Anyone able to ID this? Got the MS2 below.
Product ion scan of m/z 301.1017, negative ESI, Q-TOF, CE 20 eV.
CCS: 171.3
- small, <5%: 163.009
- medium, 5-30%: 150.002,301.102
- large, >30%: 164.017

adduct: [M-H]-
formula: C16H18N2O2S
groups: amide, pyridine, thiophene
smiles: O=C(Cn1ccc(=O)c2sccc21)NC(C1CC1)C1CC1
name: N-(dicyclopropylmethyl)-2-{7-oxo-4H,7H-thieno[3,2-b]pyridin-4-yl}acetamide
